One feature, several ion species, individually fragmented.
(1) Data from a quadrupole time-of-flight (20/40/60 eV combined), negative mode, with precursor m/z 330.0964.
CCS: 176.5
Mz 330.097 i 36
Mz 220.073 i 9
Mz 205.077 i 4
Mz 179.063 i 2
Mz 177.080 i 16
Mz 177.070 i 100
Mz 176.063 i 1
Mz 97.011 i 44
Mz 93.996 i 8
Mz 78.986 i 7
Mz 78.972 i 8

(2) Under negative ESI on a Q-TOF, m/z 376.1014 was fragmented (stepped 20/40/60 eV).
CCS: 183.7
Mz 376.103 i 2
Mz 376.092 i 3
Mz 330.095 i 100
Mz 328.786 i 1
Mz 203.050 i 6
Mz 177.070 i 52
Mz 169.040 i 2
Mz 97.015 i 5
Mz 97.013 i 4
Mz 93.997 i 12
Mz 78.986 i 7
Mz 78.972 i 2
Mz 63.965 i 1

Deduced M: 331.1037 from 330.0964 as [M-H]-, 331.1032 from 376.1014 as [M+HCOO]-.
Question: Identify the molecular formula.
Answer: C13H21N3O3S2
Question: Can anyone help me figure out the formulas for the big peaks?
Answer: from the [M+HCOO]- precursor, 330.095 C13H20N3O3S2-, 203.050 C7H11N2O3S-, 177.070 C6H13N2O2S-, 93.997 CH4NO2S-, 78.986 CH3O2S-
Question: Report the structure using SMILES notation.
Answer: Cc1ccsc1CNC(=O)NC1CCCN(S(C)(=O)=O)C1
Question: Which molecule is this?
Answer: 1-(1-methanesulfonylpiperidin-3-yl)-3-[(3-methylthiophen-2-yl)methyl]urea
